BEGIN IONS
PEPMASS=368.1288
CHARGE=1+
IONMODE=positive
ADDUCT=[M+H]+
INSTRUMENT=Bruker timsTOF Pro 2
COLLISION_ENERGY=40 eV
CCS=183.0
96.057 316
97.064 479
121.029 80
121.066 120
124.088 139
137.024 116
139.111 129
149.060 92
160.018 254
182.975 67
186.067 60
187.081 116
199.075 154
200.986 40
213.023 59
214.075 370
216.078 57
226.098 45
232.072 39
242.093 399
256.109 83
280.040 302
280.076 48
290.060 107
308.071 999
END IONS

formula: C16H21N3O5S
smiles: c1cc(S(=O)(=O)Nc2cc(C)n(C(C)C)n2)cc(C(=O)O)c1OCC
